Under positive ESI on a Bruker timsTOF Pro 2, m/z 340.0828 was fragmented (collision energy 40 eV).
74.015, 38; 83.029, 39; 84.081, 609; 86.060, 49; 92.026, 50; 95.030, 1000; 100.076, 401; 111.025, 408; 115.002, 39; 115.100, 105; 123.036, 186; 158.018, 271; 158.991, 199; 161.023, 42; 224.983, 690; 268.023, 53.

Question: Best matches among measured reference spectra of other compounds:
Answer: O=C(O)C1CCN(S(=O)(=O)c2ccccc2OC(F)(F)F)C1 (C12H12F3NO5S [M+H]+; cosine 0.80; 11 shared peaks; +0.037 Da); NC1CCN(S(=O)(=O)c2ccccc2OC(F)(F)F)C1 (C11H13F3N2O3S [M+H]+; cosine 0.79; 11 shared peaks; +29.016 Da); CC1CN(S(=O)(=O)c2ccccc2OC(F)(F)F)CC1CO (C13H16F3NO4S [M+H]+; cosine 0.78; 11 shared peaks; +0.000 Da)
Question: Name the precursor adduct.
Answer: [M+H]+
Question: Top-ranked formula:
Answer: C13H16F3NO4S
Question: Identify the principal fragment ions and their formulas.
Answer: 224.983 C7H4F3O3S+, 123.036 C3H9NO2S+, 115.100 C6H13NO+, 100.076 C5H10NO+, 86.060 C4H8NO+, 84.081 C5H10N+, 74.015 C6H2+
Question: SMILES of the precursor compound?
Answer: CCC1CN(S(=O)(=O)c2ccccc2OC(F)(F)F)CCO1
